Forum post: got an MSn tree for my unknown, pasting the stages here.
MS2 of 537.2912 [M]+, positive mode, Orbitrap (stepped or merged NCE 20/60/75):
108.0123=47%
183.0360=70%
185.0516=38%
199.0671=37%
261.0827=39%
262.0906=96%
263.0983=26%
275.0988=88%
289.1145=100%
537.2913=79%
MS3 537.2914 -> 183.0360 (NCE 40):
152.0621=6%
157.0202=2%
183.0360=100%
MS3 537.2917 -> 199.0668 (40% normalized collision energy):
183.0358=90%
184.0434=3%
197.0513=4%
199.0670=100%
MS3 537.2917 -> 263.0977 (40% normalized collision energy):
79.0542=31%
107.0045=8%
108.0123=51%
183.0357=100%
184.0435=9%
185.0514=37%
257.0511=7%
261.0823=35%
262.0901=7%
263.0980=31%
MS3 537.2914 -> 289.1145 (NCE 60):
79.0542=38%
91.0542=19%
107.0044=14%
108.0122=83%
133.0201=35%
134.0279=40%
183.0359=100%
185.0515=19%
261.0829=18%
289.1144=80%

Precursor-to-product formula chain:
C36H42O2P+ -(C24H34O2)-> C12H8P+
C36H42O2P+ -(C23H30O2)-> C13H12P+
C36H42O2P+ -(C18H26O2)-> C18H16P+
C36H42O2P+ -(C16H24O2)-> C20H18P+
{"formula": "C36H42O2P+", "smiles": "C(CCCCCC[P+](c1ccccc1)(c1ccccc1)c1ccccc1)CCCC1=CC(=O)C(C)=C(C)C1=O", "name": "SKQ-1 ion"}
